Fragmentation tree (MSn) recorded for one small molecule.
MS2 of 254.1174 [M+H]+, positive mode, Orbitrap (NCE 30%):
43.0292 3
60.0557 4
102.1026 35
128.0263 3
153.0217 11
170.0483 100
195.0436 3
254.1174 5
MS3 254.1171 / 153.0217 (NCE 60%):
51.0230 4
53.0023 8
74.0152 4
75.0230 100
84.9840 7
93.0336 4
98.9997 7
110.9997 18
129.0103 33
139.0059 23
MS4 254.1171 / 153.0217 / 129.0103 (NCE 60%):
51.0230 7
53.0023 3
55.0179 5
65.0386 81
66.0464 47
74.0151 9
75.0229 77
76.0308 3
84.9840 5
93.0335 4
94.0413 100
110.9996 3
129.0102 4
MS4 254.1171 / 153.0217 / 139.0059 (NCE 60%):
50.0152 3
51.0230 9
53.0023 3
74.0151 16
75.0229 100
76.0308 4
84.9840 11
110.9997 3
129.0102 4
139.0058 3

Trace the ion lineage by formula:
C11H17ClN5+, minus C4H11N3 gives C7H6ClN2+, minus CH2 gives C6H4ClN2+
Which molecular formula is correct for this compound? C11H16ClN5. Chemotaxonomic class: Guanidines. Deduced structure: c1(NC(N)=NC(N)=NC(C)C)ccc(Cl)cc1. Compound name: chlorguanide.
